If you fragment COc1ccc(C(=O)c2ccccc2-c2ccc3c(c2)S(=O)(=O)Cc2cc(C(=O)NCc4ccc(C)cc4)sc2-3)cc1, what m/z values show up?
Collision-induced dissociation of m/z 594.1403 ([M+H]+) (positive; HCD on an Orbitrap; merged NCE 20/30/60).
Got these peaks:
strong (>30%): 105.0698
medium (5-30%): 79.0541
weak (<5%): 95.0491 103.0545 275.0543
